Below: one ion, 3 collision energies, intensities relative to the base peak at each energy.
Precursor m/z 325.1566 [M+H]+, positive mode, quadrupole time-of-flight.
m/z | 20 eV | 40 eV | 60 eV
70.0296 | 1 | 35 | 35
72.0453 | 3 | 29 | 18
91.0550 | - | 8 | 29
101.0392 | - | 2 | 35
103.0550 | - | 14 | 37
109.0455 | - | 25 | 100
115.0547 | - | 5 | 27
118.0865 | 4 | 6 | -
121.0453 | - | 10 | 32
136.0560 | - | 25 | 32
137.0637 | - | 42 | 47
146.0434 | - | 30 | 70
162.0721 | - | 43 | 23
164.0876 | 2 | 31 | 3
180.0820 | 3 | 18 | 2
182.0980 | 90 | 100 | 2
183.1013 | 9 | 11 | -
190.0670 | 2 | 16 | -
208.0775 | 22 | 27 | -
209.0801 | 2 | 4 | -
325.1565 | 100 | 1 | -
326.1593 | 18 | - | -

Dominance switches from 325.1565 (C16H22FN2O4+) to 109.0455 (C7H6F+) across the collision energy range.
Fragments	208.0775 C11H11FNO2+; 190.0670 C11H9FNO+; 182.0980 C10H13FNO+; 180.0820 C10H11FNO+; 164.0876 C10H11FN+; 162.0721 C10H9FN+; 137.0637 C8H8FN+; 136.0560 C8H7FN+
Formula	C16H21FN2O4
Smiles	COC1COCC1NC(=O)N1CCOC(c2ccc(F)cc2)C1
Name	rac-2-(4-fluorophenyl)-N-[(3R,4R)-4-methoxyoxolan-3-yl]morpholine-4-carboxamide
